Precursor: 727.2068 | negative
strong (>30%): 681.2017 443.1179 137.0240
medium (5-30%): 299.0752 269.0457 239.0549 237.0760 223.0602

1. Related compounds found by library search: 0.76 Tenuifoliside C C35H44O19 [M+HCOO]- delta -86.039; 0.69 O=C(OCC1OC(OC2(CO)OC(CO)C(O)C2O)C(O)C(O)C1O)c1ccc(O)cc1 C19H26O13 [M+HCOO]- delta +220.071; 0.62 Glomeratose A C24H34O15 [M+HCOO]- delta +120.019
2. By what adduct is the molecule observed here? [M+HCOO]-
3. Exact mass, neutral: 682.2109
4. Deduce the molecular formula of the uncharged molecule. C31H38O17
5. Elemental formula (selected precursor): C32H39O19-
6. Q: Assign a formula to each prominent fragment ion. 681.2017 C31H37O17-; 443.1179 C19H23O12-; 137.0240 C7H5O3-
7. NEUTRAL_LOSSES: CH2O2 (formic acid from the adduct) to 681.2017
8. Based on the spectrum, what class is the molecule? Hydroxycinnamic acids and derivatives
9. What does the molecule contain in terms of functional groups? ester, phenol, alcohol, methoxy, glycoside, benzene ring
10. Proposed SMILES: COc1cc(C=CC(=O)OC2C(O)C(CO)OC2(CO)OC2OC(COC(=O)c3ccc(O)cc3)C(O)C(O)C2O)cc(OC)c1OC
11. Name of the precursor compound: Tenuifoliside A
12. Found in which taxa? Polygala tenuifolia, Polygala sibirica
13. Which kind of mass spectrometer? Orbitrap ID-X
14. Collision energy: 20% (normalized)
